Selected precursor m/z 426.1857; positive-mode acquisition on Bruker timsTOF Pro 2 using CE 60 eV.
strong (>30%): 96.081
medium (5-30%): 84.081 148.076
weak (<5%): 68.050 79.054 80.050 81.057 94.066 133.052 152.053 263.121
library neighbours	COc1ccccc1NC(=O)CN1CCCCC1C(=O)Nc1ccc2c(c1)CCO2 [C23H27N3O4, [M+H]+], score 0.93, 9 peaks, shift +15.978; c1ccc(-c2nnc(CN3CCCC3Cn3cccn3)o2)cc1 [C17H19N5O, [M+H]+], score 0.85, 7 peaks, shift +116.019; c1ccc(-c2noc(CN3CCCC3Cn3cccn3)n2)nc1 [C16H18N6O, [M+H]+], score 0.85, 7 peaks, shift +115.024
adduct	[M+H]+
formula	C23H27N3O3S
smiles	CSc1cccc(NC(=O)CN2CCCCC2C(=O)Nc2ccc3c(c2)CCO3)c1
